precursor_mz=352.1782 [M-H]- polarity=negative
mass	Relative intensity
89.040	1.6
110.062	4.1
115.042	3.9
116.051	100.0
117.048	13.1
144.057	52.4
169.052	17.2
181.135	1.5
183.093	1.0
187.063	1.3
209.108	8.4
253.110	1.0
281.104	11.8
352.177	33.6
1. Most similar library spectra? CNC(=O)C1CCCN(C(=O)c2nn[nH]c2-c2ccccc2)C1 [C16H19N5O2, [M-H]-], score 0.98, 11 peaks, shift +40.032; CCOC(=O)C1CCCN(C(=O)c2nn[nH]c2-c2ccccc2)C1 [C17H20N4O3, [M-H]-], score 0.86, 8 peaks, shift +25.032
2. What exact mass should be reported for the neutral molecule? 353.1852
3. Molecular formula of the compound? C19H23N5O2
4. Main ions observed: 281.104 C15H13N4O2-, 169.052 C9H5N4-, 144.057 C8H6N3-, 110.062 C6H8NO-
5. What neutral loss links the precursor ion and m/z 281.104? C4H9N
6. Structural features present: amide, benzene ring, piperidine
7. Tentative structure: O=C(NCC1CC1)C1CCCN(C(=O)c2nn[nH]c2-c2ccccc2)C1
8. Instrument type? Bruker timsTOF Pro 2
9. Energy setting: 40 eV
10. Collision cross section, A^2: 188.3
